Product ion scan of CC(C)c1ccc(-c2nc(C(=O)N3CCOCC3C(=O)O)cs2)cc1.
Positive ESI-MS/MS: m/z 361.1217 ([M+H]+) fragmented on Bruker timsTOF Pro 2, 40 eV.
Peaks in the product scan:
peak(230.0642, 999) C13H12NOS+
peak(202.0696, 227) C12H12NS+
peak(160.0228, 74) C9H6NS+
peak(248.0749, 59)
